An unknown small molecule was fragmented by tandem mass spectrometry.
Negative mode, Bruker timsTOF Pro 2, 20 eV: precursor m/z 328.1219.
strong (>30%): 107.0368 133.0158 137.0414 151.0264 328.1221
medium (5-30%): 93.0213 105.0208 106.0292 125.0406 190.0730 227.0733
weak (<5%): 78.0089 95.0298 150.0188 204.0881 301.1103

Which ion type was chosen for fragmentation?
[M-H]-
From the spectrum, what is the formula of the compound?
C16H16FN5O2
Report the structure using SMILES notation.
CC1CN(C(=O)Cn2cnc(C#N)n2)CC(c2ccc(F)cc2)O1
Q: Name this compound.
1-{2-[2-(4-fluorophenyl)-6-methylmorpholin-4-yl]-2-oxoethyl}-1H-1,2,4-triazole-3-carbonitrile
